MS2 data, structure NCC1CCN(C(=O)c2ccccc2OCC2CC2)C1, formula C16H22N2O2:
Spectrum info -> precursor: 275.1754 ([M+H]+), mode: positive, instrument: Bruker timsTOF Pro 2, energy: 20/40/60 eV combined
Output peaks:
84.0813   89 (C5H10N+)
91.0548   41 (C7H7+)
93.0341   42 (C6H5O+)
101.1080   339 (C5H13N2+)
121.0289   586 (C7H5O2+)
175.0760   131 (C11H11O2+)
221.1290   999 (C12H17N2O2+)
275.1760   301 (C16H23N2O2+)
CCS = 163.0
